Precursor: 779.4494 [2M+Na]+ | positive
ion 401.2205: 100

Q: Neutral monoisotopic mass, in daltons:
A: 378.2307
Q: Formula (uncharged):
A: C24H30N2O2
Q: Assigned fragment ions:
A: 401.2205 C24H30N2NaO2+
Q: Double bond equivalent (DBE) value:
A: 11
Q: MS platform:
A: Bruker timsTOF Pro 2
Q: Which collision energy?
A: 40 eV
Q: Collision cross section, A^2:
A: 275.7
